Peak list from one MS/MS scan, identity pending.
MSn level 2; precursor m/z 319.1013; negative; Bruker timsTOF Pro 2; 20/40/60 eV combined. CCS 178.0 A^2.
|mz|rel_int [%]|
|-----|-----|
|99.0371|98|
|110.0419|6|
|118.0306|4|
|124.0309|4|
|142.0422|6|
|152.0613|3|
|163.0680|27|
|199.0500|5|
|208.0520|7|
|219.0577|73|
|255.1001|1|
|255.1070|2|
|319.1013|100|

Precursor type [M-H]-; M(neutral) = 319.1013 + 1.0073 = 320.1086 Da.
formula_candidates=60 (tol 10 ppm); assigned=C15H14F2N4O2; error=+0.3 ppm; rdbe=10
Taking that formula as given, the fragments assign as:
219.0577 C11H8FN2O2-, loss of C4H5FN2
199.0500 C11H7N2O2-, loss of C4H6F2N2
163.0680 C9H8FN2-, loss of C6H5FN2O2
142.0422 C5H5FN3O-, loss of C10H8FNO
124.0309 C5H3FN3-, loss of C10H10FNO2
Everything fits Cc1[nH]nc(C(=O)NC2CCN(c3ccccc3F)C2=O)c1F, a C15H14F2N4O2 molecule.
